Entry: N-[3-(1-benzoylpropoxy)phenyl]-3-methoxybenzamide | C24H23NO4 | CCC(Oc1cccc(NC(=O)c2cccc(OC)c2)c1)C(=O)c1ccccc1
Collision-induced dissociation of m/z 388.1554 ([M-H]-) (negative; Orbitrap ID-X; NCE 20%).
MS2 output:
# Strong (> 30 %)
241.073 [C14H11NO3-]; 388.155 [C24H22NO4-]
# Medium (5–30 %)
151.039
# Weak (≤ 5 %)
134.024 [C7H4NO2-]; 240.066 [C14H10NO3-]; 242.081 [C14H12NO3-]; 359.114 [C22H17NO4-]
